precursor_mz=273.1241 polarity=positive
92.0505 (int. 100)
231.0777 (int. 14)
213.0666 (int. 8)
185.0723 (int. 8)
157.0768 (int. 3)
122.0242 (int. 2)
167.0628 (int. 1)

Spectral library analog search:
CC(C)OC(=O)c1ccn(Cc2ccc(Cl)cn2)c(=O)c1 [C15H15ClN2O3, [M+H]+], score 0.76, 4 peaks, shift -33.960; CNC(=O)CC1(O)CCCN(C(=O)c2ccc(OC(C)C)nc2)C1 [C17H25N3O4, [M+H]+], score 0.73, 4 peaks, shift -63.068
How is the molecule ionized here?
[M+H]+
Chemical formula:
C15H16N2O3
Groups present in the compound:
ester, pyridine
Structure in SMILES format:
CC(C)OC(=O)c1ccn(Cc2ccccn2)c(=O)c1
Common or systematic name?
propan-2-yl 2-oxo-1-[(pyridin-2-yl)methyl]-1,2-dihydropyridine-4-carboxylate
Which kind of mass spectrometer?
Bruker timsTOF Pro 2
CE:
40 eV
CCS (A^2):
166.4
